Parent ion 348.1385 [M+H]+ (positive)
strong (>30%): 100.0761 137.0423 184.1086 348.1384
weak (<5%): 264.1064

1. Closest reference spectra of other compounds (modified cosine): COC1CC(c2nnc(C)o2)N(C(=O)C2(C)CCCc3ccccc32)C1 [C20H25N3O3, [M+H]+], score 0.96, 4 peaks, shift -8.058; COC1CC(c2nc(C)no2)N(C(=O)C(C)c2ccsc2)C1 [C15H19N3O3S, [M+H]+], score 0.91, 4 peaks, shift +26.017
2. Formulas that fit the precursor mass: C17H21N3O3S (+2.5 ppm), C11H23F2N3O5S (-4.1 ppm), C10H15F6N7 (+5.5 ppm), C19H19F2NO3 (-6.0 ppm); 73 CHNOPSFCl formulas within 10 ppm
3. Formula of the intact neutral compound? C17H21N3O3S
4. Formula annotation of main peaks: 184.1086 C8H14N3O2+; 137.0423 C8H9S+; 100.0761 C5H10NO+
5. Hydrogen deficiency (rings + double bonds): 9
6. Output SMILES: c12ccsc1CCCC2C(=O)N1CC(OC)CC1c1nc(C)no1
7. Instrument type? Bruker timsTOF Pro 2
8. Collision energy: 20 eV
9. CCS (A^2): 177.7
